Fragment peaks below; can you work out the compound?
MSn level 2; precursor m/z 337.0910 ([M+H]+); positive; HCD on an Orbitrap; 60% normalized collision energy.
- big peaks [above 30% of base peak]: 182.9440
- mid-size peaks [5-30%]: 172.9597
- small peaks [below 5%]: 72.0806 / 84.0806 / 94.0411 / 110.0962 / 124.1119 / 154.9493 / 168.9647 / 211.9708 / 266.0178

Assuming [M+H]+, subtracting the adduct gives 337.0910 - 1.0073 = 336.0837 Da for the neutral.
Allowing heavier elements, C16H21BrN2O fits at 0.0 ppm (RDBE 7).
Product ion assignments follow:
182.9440 C7H4BrO+, loss of C9H18N2
72.0806 C4H10N+, loss of C12H12BrNO
The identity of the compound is O=C(c1cccc(Br)c1)N1CCC(N2CCCC2)CC1, formula C16H21BrN2O.
